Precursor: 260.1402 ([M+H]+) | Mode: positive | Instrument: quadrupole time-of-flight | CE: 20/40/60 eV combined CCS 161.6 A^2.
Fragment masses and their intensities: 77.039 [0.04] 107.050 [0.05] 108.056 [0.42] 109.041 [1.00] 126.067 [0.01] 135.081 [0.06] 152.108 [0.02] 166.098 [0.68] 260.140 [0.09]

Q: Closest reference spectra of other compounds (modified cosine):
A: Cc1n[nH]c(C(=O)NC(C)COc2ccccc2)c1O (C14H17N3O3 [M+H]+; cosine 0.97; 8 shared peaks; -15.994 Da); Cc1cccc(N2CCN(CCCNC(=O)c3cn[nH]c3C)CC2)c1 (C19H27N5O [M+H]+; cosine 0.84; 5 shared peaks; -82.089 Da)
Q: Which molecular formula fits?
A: C14H17N3O2
Q: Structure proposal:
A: Cc1cc(C(=O)NC(C)COc2ccccc2)[nH]n1
